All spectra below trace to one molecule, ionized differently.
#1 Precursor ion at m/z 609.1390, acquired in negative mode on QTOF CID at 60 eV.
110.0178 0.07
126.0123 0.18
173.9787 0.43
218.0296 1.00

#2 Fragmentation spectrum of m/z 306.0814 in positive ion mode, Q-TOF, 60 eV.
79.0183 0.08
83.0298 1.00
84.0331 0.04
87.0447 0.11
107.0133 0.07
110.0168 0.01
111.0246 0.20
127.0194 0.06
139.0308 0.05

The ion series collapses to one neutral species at 305.0731 from 609.1390 as [2M-H]-; 305.0741 from 306.0814 as [M+H]+.
Formula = C12H16FNO5S
Fragments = from the [2M-H]- precursor, 218.0296 C8H9FNO3S-; 173.9787 C6H3FO3S-; 110.0178 C6H3FO-
Smiles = CN(C)S(=O)(=O)c1ccc(OCCCC(=O)O)c(F)c1
